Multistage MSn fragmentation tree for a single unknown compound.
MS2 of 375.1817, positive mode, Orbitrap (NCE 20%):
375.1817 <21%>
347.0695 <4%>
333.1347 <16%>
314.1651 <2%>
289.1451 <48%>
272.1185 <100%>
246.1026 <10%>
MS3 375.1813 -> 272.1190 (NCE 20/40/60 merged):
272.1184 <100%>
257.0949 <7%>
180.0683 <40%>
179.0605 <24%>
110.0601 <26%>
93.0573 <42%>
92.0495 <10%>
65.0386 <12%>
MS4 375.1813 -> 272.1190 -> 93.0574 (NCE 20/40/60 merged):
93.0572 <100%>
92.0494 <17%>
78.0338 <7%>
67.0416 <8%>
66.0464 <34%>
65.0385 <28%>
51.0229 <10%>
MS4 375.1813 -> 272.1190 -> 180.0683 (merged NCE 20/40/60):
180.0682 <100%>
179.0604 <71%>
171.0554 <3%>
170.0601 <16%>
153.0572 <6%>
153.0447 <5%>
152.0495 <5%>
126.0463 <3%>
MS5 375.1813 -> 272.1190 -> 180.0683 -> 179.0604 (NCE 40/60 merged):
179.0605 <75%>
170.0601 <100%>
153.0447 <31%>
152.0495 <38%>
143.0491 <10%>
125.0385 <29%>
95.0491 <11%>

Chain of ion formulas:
C22H23N4O2+ -(C4H9NO2)-> C18H14N3+ -(C12H7N2)-> C6H7N+
C22H23N4O2+ -(C4H9NO2)-> C18H14N3+ -(C6H6N)-> C12H8N2+ -(H)-> C12H7N2+
Name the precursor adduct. [M+H]+
Give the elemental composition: C22H22N4O2
Structure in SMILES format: CC(C)OC(=O)NC1Cc2c(n(Cc3ccccn3)c3ccc(C#N)cc23)C1
